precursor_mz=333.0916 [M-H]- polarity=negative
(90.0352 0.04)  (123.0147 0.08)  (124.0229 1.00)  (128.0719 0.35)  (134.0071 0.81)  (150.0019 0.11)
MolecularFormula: C16H18N2O4S. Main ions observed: 150.0019 C7H4NOS-, 134.0071 C7H4NS-, 128.0719 C6H10NO2-, 124.0229 C6H6NS-, 123.0147 C6H5NS-, 90.0352 C6H4N-. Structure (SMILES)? CC1(C(=O)O)CCN(C(=O)CC2Sc3ccccc3NC2=O)C1. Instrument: Bruker timsTOF Pro 2. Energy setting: 60 eV. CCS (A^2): 170.8.
